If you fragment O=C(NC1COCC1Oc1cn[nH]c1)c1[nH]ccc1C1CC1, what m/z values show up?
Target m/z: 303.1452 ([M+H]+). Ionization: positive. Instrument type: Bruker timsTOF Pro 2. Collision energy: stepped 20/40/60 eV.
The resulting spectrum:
**TALL** 134.061 106.066
**MEDIUM** 303.146 79.055 77.040
**SHORT** 203.119 170.093 149.072 108.081
Ion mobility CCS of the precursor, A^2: 164.1
